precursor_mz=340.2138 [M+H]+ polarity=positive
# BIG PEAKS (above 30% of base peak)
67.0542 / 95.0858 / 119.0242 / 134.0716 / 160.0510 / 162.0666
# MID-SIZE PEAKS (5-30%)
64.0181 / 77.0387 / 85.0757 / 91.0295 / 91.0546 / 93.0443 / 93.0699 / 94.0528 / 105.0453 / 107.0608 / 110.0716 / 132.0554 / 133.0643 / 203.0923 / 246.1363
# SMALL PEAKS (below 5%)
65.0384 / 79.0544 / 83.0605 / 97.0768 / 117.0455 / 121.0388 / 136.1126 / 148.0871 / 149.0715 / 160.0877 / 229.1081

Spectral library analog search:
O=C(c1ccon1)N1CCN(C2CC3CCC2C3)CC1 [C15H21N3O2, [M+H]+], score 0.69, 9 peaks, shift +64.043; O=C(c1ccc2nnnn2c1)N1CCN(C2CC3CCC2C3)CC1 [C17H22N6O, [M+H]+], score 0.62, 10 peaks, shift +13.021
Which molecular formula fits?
C19H25N5O
Assigned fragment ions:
162.0666 C8H8N3O+, 160.0510 C8H6N3O+, 134.0716 C7H8N3+, 95.0858 C7H11+, 67.0542 C5H7+
Which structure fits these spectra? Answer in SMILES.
Cc1nnc2ccc(C(=O)N3CCN(C4CC5CCC4C5)CC3)cn12
Instrument:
Bruker timsTOF Pro 2
Collision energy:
60 eV
Collision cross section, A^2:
193.8
